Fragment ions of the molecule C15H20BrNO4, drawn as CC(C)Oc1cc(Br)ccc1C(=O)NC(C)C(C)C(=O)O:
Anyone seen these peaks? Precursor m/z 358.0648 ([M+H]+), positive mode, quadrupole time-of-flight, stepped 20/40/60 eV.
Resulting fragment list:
116.934:2
118.087:8
142.949:16
170.944:11
198.940:100
222.976:2
240.987:30
241.984:12
298.009:23
316.018:10
340.053:2
358.068:4
Collision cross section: 175.3
